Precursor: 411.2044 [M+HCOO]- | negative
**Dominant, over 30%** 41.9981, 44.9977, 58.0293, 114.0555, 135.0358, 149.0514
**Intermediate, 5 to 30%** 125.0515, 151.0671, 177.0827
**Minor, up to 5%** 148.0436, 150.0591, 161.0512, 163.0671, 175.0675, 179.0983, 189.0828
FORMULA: C18H27FN4O3
FRAGMENTS: 149.0514 C8H6FN2-; 135.0358 C7H4FN2-; 114.0555 C5H8NO2-
SMILES: O=C(C)N1CCCN(c2ccc(F)cc2NC(=O)NC(C)(C)CO)CC1
INSTRUMENT: Orbitrap ID-X
COLLISION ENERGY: NCE 60
